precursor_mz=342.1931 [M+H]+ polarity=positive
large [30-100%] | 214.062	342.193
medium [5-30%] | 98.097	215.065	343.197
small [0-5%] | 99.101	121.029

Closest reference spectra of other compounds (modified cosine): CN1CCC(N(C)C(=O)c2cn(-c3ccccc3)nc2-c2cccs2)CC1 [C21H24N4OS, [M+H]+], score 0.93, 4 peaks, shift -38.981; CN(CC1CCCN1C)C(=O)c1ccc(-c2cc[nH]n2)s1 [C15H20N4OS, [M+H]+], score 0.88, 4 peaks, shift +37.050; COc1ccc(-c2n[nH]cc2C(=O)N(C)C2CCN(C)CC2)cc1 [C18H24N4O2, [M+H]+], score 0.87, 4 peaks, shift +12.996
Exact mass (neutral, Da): 341.1852
Which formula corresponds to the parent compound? C18H23N5O2
Single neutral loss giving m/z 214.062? C7H16N2
Key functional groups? amide, tertiary amine, benzene ring, piperidine, pyrazole
Structural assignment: CN1CCCC(N(C)C(=O)c2ccc(NC(=O)c3cc[nH]n3)cc2)C1
Identity: N-{4-[methyl(1-methylpiperidin-3-yl)carbamoyl]phenyl}-1H-pyrazole-3-carboxamide
Which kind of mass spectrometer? Bruker timsTOF Pro 2
CE: 20 eV
Collision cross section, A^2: 179.3
